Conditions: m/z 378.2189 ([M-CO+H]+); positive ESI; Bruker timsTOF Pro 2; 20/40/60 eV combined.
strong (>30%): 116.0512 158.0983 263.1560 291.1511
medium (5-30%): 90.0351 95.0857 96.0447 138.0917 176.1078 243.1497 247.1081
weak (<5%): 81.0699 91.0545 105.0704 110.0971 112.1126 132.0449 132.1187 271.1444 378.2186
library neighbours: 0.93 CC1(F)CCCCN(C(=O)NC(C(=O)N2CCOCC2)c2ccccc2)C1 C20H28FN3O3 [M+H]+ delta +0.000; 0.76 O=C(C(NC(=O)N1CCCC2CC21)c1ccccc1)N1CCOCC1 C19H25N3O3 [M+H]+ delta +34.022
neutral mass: 405.2052
formula: C24H27N3O3
fragments: 176.1078 C11H14NO+, 158.0983 C11H12N+, 116.0512 C8H6N+
groups: amide; lactam; benzene ring; piperazine
smiles: CCc1ccccc1N1CC(C(=O)N2CCN(C(=O)c3ccccc3)CC2)CC1=O
